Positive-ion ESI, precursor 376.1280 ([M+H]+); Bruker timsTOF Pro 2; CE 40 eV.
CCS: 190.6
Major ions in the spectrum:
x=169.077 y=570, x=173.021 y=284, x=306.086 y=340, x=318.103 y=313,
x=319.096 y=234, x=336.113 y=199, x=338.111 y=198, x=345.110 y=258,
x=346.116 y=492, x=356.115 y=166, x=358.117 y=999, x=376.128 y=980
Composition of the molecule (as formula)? C19H16F3N3O2
Annotation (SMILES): O=C(Nc1ccc2[nH]c(C3CCCO3)nc2c1)c1ccccc1C(F)(F)F
